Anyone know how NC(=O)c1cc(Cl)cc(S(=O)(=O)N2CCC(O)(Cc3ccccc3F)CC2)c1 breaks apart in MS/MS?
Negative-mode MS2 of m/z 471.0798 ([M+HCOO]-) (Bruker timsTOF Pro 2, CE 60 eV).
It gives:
over 30%: m/z 154.0064 [C7H5ClNO-]	179.0021	217.9683 [C7H5ClNO3S-]	244.9793 [C8H6ClN2O3S-]
5 to 30%: m/z 109.0457 [C7H6F-]	174.9632	181.0173	189.9726 [C6H5ClNO2S-]	201.9729 [C7H5ClNO2S-]	232.9795 [C7H6ClN2O3S-]
CCS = 201.5
